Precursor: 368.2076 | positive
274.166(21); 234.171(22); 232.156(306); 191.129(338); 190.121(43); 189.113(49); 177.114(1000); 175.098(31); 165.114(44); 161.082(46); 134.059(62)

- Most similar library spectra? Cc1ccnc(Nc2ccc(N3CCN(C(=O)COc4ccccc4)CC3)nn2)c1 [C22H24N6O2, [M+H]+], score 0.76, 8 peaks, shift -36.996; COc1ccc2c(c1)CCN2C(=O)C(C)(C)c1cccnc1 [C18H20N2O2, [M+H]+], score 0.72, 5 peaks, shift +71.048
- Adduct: [M+H]+
- Exact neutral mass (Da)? 367.2008
- Give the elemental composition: C20H25N5O2
- What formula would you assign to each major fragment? 232.156 C12H18N5+, 191.129 C10H15N4+, 177.114 C9H13N4+
- Output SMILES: CCC1CN2C=NC(N3CCN(C(=O)COc4ccccc4)CC3)=CC2=N1
- Name: 1-(4-{2-ETHYL-2H,3H-IMIDAZO[1,2-C]PYRIMIDIN-7-YL}PIPERAZIN-1-YL)-2-PHENOXYETHAN-1-ONE
- Which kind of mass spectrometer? Orbitrap ID-X
- CE: NCE 60%
